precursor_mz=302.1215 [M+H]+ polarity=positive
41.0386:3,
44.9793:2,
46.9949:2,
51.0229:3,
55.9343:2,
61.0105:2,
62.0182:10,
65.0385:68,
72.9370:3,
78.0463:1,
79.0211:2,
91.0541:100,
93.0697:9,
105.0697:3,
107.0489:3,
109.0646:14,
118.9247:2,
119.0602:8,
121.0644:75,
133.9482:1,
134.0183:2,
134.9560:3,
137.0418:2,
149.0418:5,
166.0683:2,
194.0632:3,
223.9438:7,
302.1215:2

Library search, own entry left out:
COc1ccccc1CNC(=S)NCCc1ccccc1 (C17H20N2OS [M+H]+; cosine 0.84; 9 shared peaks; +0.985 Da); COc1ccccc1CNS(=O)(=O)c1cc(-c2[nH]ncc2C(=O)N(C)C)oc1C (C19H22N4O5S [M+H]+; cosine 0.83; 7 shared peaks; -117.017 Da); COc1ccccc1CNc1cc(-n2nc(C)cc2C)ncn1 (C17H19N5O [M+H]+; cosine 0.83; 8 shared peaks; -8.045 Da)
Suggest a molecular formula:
C17H19NO2S
Precursor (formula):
C17H20NO2S+
Diagnostic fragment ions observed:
91.0541 = benzyl/tropylium
Suggested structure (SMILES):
COc1ccccc1CNC(=O)CSc1ccc(C)cc1
Which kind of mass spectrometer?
Orbitrap ID-X, MSn scans merged into one pseudo-MS2
Which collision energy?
NCE 15/20/40/60 merged
